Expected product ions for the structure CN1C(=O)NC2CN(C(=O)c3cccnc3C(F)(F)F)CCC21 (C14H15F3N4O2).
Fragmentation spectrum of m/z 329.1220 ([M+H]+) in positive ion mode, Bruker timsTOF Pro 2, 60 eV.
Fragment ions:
mz,intensity
146.022,999
96.025,404
174.017,118
76.019,44
128.031,31
Ion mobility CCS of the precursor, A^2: 165.4
